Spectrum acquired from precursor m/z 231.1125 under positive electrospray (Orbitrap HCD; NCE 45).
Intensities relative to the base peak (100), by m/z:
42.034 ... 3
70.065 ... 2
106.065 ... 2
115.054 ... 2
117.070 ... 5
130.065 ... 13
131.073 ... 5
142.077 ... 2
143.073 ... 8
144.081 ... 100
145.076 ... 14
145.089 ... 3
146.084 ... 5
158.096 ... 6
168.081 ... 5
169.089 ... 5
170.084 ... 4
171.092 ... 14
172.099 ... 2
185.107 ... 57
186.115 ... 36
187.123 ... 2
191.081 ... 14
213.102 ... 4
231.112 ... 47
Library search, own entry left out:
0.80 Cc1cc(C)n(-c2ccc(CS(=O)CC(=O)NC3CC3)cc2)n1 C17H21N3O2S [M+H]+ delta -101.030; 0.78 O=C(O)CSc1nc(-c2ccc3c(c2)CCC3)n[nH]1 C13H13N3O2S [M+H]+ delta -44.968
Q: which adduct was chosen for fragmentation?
[M+H]+
Neutral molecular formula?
C13H14N2O2
Interpreted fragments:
213.102 C13H13N2O+, 186.115 C12H14N2+, 185.107 C12H13N2+, 171.092 C11H11N2+, 170.084 C11H10N2+, 169.089 C12H11N+, 168.081 C12H10N+
List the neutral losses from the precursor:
H2O (water) to 213.102, CH2O2 (formic acid (or H2O + CO)) to 185.107, C2H4O2 (acetic acid) to 171.092
Which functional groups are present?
carboxylic acid; benzene ring; pyrazole
Suggested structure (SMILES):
Cc1cc(C)n(-c2ccc(CC(=O)O)cc2)n1
